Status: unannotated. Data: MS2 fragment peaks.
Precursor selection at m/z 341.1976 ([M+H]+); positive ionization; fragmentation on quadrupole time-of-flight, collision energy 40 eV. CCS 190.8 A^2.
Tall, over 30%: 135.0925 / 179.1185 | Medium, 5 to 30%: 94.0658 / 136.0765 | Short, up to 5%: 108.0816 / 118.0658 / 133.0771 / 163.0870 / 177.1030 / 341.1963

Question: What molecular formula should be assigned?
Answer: C19H24N4O2
Question: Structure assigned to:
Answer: 2-[4-(1-methyl-4,5,6,7-tetrahydro-1H-indazole-6-carbonyl)piperazin-1-yl]phenol
Question: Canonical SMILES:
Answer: Cn1ncc2c1CC(C(=O)N1CCN(c3ccccc3O)CC1)CC2
